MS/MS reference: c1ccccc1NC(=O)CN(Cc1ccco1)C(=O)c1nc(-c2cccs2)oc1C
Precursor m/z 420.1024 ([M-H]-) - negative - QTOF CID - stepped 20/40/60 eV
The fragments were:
strong (>30%): 92.051 172.077 301.066 420.103
medium (5-30%): 174.044 175.051 192.012 327.046
